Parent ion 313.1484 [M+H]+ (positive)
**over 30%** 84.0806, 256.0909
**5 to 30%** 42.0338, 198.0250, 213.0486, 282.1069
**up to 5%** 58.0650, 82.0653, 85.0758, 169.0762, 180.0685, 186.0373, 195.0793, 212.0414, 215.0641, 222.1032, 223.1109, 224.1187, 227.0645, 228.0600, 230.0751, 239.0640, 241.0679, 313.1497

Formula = C17H20N4S
Fragments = 282.1069 C16H16N3S+; 256.0909 C14H14N3S+; 213.0486 C12H9N2S+; 198.0250 C11H6N2S+; 169.0762 C11H9N2+; 84.0806 C5H10N+; 42.0338 C2H4N+
Rdbe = 10
Name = olanzapine
Smiles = Cc1cc2c(s1)Nc1ccccc1N=C2N1CCN(C)CC1
Instrument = Orbitrap ID-X
Collision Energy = NCE 45%
